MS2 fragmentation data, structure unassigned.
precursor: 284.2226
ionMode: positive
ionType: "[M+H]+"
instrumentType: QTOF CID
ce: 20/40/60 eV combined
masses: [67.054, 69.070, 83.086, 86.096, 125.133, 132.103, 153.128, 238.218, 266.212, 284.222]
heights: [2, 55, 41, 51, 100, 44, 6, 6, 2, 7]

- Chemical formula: C16H29NO3
- SMILES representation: C1CC(C(C)C)CCC1C(=O)NC(CC(C)C)C(=O)O
